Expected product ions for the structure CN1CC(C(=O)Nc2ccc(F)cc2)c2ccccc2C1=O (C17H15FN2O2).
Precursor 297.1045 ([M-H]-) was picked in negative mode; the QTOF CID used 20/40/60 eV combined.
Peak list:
(103.054 | 19) = C8H7-; (158.062 | 13); (160.077 | 100) = C10H10NO-; (297.105 | 9) = C17H14FN2O2-
